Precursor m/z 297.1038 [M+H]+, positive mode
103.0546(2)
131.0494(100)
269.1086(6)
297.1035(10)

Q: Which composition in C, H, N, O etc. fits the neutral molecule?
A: C17H13FN2O2
Q: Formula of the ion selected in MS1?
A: C17H14FN2O2+
Q: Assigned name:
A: 4-(4-ethenylbenzoyl)-8-fluoro-1,2,3,4-tetrahydroquinoxalin-2-one
Q: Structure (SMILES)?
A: C=Cc1ccc(C(=O)N2CC(=O)Nc3c(F)cccc32)cc1
Q: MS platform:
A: Bruker timsTOF Pro 2
Q: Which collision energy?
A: 20 eV
Q: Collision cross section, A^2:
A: 166.2
